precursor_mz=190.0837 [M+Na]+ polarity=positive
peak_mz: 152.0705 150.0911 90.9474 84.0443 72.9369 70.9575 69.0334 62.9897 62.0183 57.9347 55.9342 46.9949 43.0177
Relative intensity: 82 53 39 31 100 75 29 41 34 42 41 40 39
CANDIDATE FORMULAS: C9H13NO2 (-0.9 ppm), C4H14ClN5 (+4.2 ppm)
FORMULA: C9H13NO2
FRAGMENTS: 152.0705 C8H10NO2+, 150.0911 C9H12NO+, 84.0443 C4H6NO+, 69.0334 C4H5O+, 43.0177 C2H3O+
CLASS: Organoheterocyclic compounds > Pyridines and derivatives > Hydropyridines
SMILES: CC(=O)C1=C(C)NC(C)CC1=O
INSTRUMENT: Orbitrap ID-X
COLLISION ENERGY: NCE 60%
